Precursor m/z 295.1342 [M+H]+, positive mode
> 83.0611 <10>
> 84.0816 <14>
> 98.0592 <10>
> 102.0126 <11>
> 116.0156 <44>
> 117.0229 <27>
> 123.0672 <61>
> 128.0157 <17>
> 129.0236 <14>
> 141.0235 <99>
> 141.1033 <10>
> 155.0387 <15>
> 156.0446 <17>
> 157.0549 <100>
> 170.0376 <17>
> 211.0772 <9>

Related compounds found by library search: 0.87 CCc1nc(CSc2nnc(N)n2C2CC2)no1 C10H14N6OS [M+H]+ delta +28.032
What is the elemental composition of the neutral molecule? C12H18N6OS
What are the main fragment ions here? 157.0549 C5H9N4S+, 141.0235 C4H5N4S+, 123.0672 C5H7N4+
Molecular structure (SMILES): CCCCc1nc(CSc2nnc(N)n2C2CC2)no1
Which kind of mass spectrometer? Bruker timsTOF Pro 2
Energy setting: 40 eV
Collision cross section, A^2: 169.4
